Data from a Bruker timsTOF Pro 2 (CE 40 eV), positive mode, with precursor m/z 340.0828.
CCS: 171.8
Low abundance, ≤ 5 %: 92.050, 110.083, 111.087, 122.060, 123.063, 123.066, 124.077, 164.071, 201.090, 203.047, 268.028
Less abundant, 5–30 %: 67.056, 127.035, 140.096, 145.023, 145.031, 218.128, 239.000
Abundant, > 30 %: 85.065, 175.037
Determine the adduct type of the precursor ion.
[M+H]+
What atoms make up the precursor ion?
C13H17F3NO4S+
What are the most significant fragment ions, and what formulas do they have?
175.037 C8H6F3O+; 85.065 C5H9O+; 67.056 C5H7+
Ion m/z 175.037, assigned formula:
C8H6F3O+
Composition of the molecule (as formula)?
C13H16F3NO4S
Functional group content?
methoxy; sulfonamide; benzene ring; trifluoromethyl
Putative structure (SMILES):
COc1cc(C(F)(F)F)cc(S(=O)(=O)NC2CCCOC2)c1
